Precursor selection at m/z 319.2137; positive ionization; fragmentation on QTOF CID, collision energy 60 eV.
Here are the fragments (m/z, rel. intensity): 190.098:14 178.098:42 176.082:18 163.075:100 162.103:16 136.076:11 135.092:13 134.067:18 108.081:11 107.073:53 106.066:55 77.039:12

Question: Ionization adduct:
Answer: [M+H]+
Question: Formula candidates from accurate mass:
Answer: C15H31N2O3P (-2.5 ppm), C17H26N4O2 (+2.7 ppm), C12H27ClN8 (+5.4 ppm), C14H27F5N2 (-9.5 ppm); 14 CHNOPSFCl formulas within 10 ppm
Question: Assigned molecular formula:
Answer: C17H26N4O2
Question: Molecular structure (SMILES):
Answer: Cc1cc(C)c2c(OCC(=O)N(C(C)C)C(C)C)nn(C)c2n1
